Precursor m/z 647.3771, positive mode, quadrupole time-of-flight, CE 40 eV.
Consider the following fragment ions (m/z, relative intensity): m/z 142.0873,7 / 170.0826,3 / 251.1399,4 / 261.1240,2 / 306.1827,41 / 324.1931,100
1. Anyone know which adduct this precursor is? [2M+H]+
2. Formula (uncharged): C16H25N3O4
3. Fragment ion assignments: 324.1931 C16H26N3O4+, 306.1827 C16H24N3O3+, 251.1399 C13H19N2O3+, 170.0826 C8H12NO3+, 142.0873 C7H12NO2+
4. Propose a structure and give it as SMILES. CN(C)C(=O)C1CCC(C(=O)NC2CCC(=O)NC23CCC3)O1
5. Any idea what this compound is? (2R,5S)-N2,N2-dimethyl-N5-{6-oxo-5-azaspiro[3.5]nonan-9-yl}oxolane-2,5-dicarboxamide
